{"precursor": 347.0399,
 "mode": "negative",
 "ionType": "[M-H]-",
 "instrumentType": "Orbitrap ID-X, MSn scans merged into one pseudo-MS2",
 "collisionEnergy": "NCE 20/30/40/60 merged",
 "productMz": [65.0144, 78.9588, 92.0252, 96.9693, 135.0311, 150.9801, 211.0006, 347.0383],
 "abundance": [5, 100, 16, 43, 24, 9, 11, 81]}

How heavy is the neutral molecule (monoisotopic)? 348.0471. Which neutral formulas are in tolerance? C10H13N4O8P (+0.2 ppm), C10H10F6N4OS (-2.2 ppm), C9H13Cl2F3N6O (-2.4 ppm), C11H14FN4O4PS (+4.1 ppm), C12H14ClF5N2S (-4.2 ppm); 69 CHNOPSFCl formulas within 5 ppm. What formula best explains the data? C10H13N4O8P. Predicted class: Nucleosides, nucleotides, and analogues > Purine nucleotides > Purine ribonucleotides. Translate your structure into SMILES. O=c1nc[nH]c2c1ncn2C1OC(COP(=O)(O)O)C(O)C1O. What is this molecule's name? IMP. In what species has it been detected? Homo sapiens, Caenorhabditis elegans, Escherichia coli.
